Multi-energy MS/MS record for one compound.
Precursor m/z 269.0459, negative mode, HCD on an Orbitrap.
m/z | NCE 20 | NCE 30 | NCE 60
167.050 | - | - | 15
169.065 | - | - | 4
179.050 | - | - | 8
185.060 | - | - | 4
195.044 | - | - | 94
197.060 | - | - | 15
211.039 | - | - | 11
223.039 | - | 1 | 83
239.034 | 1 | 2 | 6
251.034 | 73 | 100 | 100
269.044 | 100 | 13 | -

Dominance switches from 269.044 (C15H9O5-) to 251.034 (C15H7O4-) across the collision energy range.
Selected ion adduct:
[M-H]-
Assign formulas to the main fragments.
251.034 C15H7O4-; 223.039 C14H7O3-; 211.039 C13H7O3-; 197.060 C13H9O2-; 195.044 C13H7O2-; 167.050 C12H7O-
Molecular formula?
C15H10O5
Predicted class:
Benzenoids > Anthracenes > Anthraquinones
Assigned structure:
O=C1c2ccccc2C(=O)c2c1cc(O)c(CO)c2O
Identity:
Lucidin
